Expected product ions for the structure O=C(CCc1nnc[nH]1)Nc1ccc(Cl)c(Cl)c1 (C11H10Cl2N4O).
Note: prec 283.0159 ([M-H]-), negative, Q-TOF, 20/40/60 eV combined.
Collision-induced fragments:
94.041   31, 95.025   3, 122.036   77, 123.995   3,
159.972   100, 283.015   36
